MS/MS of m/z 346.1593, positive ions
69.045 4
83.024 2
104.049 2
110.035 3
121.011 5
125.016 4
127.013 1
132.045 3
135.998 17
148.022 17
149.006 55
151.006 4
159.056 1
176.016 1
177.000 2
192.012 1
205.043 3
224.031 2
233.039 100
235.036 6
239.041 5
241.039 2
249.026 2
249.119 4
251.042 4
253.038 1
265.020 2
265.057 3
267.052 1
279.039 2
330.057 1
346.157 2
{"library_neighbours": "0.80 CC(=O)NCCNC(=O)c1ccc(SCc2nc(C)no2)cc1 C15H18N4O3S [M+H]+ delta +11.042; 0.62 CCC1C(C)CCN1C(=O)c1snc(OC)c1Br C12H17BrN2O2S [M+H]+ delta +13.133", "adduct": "[M+H]+", "candidate_formulas": "C14H26ClF2NO4 (+0.5 ppm), C10H25ClFN7OS (+1.8 ppm), C18H23N3O2S (+2.7 ppm); 59 CHNOPSFCl formulas within 10 ppm", "formula": "C18H23N3O2S", "smiles": "O=C(c1ccc(SCc2nc(C)no2)cc1)N1CCCC1C(C)C", "instrument": "Bruker timsTOF Pro 2", "collision_energy": "40 eV", "ccs": "181.4"}
